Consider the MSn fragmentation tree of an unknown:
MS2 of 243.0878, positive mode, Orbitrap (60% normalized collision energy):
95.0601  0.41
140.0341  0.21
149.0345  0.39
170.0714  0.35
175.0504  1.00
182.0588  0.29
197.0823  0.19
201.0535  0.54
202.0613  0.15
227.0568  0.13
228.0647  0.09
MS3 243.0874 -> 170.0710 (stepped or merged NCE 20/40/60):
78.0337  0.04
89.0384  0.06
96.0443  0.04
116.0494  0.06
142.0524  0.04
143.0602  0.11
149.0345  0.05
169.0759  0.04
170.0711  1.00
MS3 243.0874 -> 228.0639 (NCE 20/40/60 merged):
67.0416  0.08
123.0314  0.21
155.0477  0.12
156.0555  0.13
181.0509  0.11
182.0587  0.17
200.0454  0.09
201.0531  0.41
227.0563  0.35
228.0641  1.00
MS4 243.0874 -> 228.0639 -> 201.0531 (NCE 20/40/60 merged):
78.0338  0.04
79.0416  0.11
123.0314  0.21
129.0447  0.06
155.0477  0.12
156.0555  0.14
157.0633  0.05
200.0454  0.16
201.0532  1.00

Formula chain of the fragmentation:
C12H11N4O2+ -(CH3)-> C11H8N4O2+ -(CHN)-> C10H7N3O2+
ADDUCT	[M+H]+
FORMULA	C12H10N4O2
SMILES	c12cc(C(=O)O)ccn1cc(-c1cnn(C)c1)n2
